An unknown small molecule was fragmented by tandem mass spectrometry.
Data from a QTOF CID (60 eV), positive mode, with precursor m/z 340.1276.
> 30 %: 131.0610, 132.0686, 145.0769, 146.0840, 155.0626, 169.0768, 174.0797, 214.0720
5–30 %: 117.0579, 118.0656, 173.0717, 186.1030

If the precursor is [M+H]+, then M = 340.1276 - 1.0073 = 339.1203 Da.
Taking C16H16F3N3O2 from the 64 candidates at 10 ppm (+2.5 ppm error, RDBE 9).
Observed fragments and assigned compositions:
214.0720 C10H9F3N2+, loss of C6H8NO2
186.1030 C11H12N3+, loss of C5H5F3O2
146.0840 C9H10N2+, loss of C7H7F3NO2
132.0686 C8H8N2+, loss of C8H9F3NO2
118.0656 C8H8N+, loss of C8H9F3N2O2
Annotation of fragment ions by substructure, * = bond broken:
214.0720 *N1CCN(CC(F)(F)F)c2ccccc21
146.0840 *CN1CCN(*)c2ccccc21
132.0686 *N1CCN(*)c2ccccc21
Final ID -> Cc1nc(C)c(C(=O)N2CCN(CC(F)(F)F)c3ccccc32)o1 | C16H16F3N3O2
